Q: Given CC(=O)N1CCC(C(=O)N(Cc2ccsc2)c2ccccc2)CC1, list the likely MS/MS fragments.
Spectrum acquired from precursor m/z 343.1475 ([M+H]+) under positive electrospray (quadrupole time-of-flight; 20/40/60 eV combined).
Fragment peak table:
(84.0810 7)(C5H10N+) (97.0110 100)(C5H5S+) (112.0760 21)(C6H10NO+) (126.0919 4)(C7H12NO+) (154.0866 7)(C8H12NO2+) (186.0917 3)(C12H12NO+) (203.1178 4)(C12H15N2O+) (245.1293 6)(C14H17N2O2+) (343.1480 7)(C19H23N2O2S+)
Collision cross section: 179.3
